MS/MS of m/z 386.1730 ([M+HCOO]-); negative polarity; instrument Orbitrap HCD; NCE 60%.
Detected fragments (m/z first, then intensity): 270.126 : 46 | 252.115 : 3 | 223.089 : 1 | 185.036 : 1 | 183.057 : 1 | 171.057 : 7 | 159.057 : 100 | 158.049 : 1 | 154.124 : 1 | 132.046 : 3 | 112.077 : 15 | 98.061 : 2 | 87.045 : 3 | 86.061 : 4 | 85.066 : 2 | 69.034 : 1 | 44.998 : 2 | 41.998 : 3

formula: C19H23N3O3
smiles: CCCC(=O)N1CCCC(C(=O)Nc2cccc3c(=O)[nH]ccc23)C1
